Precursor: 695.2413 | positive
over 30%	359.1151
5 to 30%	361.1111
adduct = [2M+Na]+
neutral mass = 336.1256
formula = C15H20N4O3S
fragments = 359.1151 C15H20N4NaO3S+
rdbe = 8
instrument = Bruker timsTOF Pro 2
collision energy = 40 eV
ccs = 256.9
